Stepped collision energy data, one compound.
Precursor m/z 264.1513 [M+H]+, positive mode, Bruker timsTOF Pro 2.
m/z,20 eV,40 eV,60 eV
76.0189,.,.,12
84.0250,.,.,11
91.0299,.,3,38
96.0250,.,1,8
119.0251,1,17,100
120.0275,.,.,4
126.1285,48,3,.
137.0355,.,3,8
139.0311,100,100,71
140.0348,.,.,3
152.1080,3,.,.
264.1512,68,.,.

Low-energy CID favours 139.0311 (C6H4FN2O+), whereas high-energy CID favours 119.0251 (C6H3N2O+).
Q: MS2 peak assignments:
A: 139.0311 C6H4FN2O+; 126.1285 C8H16N+; 119.0251 C6H3N2O+
Q: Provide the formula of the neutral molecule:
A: C14H18FN3O
Q: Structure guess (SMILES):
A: O=C(Nc1ccc(F)nc1)N1CCC(C2CCC2)C1
